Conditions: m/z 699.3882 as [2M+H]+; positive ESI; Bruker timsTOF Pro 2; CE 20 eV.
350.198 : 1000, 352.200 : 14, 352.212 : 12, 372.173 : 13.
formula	C20H23N5O
fragments	350.198 C20H24N5O+
